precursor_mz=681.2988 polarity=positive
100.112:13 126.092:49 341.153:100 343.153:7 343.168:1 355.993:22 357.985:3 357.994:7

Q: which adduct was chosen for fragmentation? [2M+H]+
Formula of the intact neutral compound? C16H24N2O4S
Annotated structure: CC1CCN(C(=O)NCCOc2ccc(S(C)(=O)=O)cc2)CC1
Which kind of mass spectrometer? Bruker timsTOF Pro 2
CE: 40 eV
CCS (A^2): 245.2
